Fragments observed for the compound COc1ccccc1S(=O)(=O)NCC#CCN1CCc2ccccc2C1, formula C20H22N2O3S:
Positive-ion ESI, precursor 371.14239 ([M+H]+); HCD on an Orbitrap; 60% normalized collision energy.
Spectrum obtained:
MAJOR [>30%] at m/z 77.03831 79.05393 95.04892 130.06509 132.08072 146.09644 171.01129.
MODERATE [5-30%] at m/z 53.03835 105.04454 105.06968 123.04391 129.06978.
